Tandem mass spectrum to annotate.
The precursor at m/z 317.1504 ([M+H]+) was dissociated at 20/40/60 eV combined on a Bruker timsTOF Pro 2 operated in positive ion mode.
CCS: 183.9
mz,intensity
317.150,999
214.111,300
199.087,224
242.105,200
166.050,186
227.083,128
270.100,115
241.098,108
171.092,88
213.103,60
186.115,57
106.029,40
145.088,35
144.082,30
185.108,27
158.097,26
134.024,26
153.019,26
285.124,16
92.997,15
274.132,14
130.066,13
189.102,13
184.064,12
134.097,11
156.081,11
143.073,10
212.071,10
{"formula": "C17H20N2O4", "smiles": "COC(=O)c1coc(C(=O)N(C)c2ccc(C)c(N(C)C)c2)c1"}
